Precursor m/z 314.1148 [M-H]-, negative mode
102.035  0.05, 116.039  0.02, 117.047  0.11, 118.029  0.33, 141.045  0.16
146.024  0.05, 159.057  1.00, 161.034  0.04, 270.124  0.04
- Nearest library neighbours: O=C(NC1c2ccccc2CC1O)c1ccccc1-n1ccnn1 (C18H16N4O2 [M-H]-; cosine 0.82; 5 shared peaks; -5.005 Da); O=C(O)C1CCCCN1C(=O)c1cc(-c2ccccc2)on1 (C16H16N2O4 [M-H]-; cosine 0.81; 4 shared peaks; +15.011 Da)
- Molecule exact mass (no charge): 315.1219
- Which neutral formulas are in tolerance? C16H17N3O4 (+0.5 ppm), C9H23ClN5O3P (-2.0 ppm), C11H20F3N3O2S (-2.4 ppm), C8H22ClN7O2S (-7.4 ppm), C11H23FNO6P (-8.3 ppm); 44 CHNOPSFCl formulas within 10 ppm
- Molecular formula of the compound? C16H17N3O4
- Name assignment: 1-[2-(3-methyl-1,2,4-oxadiazol-5-yl)benzoyl]piperidine-3-carboxylic acid
- Identify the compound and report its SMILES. Cc1noc(-c2ccccc2C(=O)N2CCCC(C(=O)O)C2)n1
- Which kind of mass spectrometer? Bruker timsTOF Pro 2
- Energy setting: 40 eV
- CCS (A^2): 176.8
